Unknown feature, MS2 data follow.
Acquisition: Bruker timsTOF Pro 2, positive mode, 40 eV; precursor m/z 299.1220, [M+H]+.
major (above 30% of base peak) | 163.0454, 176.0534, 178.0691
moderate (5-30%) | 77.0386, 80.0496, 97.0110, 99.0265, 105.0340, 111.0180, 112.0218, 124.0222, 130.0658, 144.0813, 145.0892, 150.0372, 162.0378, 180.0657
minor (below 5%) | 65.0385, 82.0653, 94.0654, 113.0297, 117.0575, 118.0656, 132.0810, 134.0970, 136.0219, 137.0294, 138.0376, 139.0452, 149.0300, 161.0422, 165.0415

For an [M+H]+ ion, the uncharged species has mass 299.1220 - 1.0073 = 298.1147 Da.
Of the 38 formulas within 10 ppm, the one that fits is C17H18N2OS (+2.5 ppm, RDBE 10).
Fragment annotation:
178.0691 C10H12NS+, loss of C7H7NO
176.0534 C10H10NS+, loss of C7H9NO
163.0454 C9H9NS+, loss of C8H10NO
145.0892 C10H11N+, loss of C7H8NOS
144.0813 C10H10N+, loss of C7H9NOS
Candidate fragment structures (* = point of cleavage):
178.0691 *C(c1nc(C2CC2)cs1)C1CC1
176.0534 *C(c1nc(C2CC2)cs1)C1CC1
What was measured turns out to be C1CC1c1csc(C(NC(=O)c2ccccc2)C2CC2)n1, i.e. C17H18N2OS.
